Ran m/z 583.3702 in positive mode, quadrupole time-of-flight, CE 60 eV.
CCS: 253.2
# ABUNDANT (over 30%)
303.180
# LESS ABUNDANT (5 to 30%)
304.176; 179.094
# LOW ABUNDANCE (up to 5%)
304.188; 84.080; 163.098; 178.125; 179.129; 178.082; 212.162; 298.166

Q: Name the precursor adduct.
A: [2M+Na]+
Q: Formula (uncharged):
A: C14H24N4O2
Q: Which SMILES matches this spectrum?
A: CC(C)COC1CCN(C(=O)CCn2ccnn2)CC1
